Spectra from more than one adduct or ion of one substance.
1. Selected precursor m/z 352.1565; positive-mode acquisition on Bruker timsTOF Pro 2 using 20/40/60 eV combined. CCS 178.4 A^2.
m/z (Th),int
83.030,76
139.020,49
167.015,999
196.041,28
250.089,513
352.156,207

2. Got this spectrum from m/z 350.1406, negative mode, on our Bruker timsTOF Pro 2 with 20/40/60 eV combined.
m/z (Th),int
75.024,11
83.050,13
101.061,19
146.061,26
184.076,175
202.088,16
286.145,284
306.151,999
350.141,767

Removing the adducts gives 351.1492 from 352.1565 as [M+H]+; 351.1479 from 350.1406 as [M-H]-.
- From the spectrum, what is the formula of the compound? C18H22FNO5
- Which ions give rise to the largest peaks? from the [M-H]- precursor, 306.151 C17H21FNO3-, 286.145 C17H20NO3-, 184.076 C12H10NO-
- Any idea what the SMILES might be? Fc1cc(C(=O)O)ccc1C(=O)N1CCC(OCC2CCOC2)CC1
- Name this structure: 3-fluoro-4-{4-[(oxolan-3-yl)methoxy]piperidine-1-carbonyl}benzoic acid
